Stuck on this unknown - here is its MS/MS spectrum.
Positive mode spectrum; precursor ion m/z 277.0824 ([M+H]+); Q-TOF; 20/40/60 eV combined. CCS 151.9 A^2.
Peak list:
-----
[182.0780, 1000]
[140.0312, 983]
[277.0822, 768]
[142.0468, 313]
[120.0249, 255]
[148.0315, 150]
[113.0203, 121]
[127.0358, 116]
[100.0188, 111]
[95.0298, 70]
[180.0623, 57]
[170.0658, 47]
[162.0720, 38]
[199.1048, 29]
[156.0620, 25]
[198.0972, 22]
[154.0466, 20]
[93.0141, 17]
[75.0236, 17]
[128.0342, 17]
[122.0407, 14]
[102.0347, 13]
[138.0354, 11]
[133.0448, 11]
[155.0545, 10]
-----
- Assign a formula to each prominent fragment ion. 182.0780 C10H10F2N+; 180.0623 C10H8F2N+; 142.0468 C7H6F2N+; 140.0312 C7H4F2N+; 127.0358 C7H5F2+; 120.0249 C7H3FN+; 113.0203 C6H3F2+
- Chemical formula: C11H14F2N2O2S
- Elucidated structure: CS(=O)(=O)NC1CCN(c2c(F)cccc2F)C1
